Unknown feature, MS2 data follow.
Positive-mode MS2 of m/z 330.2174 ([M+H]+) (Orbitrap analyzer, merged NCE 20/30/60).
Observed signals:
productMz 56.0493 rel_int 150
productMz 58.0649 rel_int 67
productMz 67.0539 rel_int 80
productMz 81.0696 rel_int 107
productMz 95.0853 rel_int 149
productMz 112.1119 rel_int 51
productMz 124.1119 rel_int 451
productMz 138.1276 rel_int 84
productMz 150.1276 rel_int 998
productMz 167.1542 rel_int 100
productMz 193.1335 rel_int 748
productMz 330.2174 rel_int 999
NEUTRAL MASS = 329.2103
FRAGMENTS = 193.1335 C11H17N2O+, 150.1276 C10H16N+, 124.1119 C8H14N+
FORMULA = C19H27N3O2
GROUPS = tertiary amine, urea, benzene ring, pyrrolidine
SMILES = CCOc1ccc(NC(=O)N2CC(N3CC4CCCC4C3)C2)cc1
